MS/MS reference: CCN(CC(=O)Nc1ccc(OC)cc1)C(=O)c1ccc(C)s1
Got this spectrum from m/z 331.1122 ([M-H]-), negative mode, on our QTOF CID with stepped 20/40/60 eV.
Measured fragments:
**>30%** 233.0934; 204.0536; 134.0250; 97.0116
**5-30%** 331.1130; 316.0889; 182.0643; 106.0295
CCS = 186.8
